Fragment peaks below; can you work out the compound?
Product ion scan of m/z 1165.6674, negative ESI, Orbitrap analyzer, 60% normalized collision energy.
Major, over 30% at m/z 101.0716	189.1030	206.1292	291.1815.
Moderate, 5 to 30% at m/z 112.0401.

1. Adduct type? [M+HCOO]-
2. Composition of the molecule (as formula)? C62H84N14O6
3. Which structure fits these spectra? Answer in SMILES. CNC(C)C(=O)NC1CCCCC2CCC(C(=O)NC(c3ccccc3)c3cn(CCCCc4ccc(CCCCn5cc(C(NC(=O)C6CCC7CCCCC(NC(=O)C(C)NC)C(=O)N76)c6ccccc6)nn5)cc4)nn3)N2C1=O
